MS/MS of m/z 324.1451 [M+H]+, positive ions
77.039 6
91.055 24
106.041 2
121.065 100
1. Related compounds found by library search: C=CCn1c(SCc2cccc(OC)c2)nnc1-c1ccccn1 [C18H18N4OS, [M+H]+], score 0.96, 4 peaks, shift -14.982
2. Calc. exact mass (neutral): 323.1369
3. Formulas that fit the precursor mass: C16H21NO6 (+2.9 ppm), C10H22FN7S2 (+5.0 ppm), C10H22N5O5P (+6.1 ppm), C15H22N3O3P (-6.4 ppm), C9H18FN7O5 (+7.7 ppm); 33 CHNOPSFCl formulas within 10 ppm
4. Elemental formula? C16H21NO6
5. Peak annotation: 121.065 C8H9O+; 91.055 C7H7+; 77.039 C6H5+
6. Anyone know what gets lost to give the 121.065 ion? C8H13NO5
7. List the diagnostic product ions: 91.055 = benzyl/tropylium; 77.039 = phenyl
8. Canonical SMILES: COc1cccc(COC(C)C(=O)N2CCOC(C(=O)O)C2)c1
9. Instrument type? Bruker timsTOF Pro 2
10. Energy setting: 40 eV
11. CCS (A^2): 231.0
